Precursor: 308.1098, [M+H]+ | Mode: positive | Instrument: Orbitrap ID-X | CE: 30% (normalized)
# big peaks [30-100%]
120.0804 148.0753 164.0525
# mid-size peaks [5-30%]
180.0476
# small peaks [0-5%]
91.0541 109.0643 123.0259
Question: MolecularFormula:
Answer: C19H17NOS
Question: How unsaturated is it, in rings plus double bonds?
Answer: 12
Question: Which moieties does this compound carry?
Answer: aniline nitrogen; benzene ring
Question: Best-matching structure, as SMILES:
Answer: Cc1cccc(N(C)C(=S)Oc2ccc3ccccc3c2)c1
Question: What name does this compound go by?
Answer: tolnaftate
